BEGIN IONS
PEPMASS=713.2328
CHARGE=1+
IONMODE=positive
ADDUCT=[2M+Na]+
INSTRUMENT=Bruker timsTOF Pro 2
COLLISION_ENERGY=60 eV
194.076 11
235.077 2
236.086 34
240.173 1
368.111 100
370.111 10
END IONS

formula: C16H21F2NO3S
precursor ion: C32H42F4N2NaO6S2+
fragments: 236.086 C11H13F2NNaO+
smiles: CCC(NC(=O)CS(=O)(=O)C1CCCC1)c1cc(F)ccc1F
